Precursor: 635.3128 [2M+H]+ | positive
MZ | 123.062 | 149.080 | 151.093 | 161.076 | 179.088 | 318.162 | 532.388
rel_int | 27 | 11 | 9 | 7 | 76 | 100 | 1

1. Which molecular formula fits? C17H20FN3O2
2. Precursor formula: C34H41F2N6O4+
3. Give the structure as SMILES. O=C(NCCc1cn[nH]c1)C1(c2cccc(F)c2)CCOCC1
4. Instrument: Bruker timsTOF Pro 2
5. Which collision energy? 20/40/60 eV combined
6. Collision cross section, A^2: 240.4
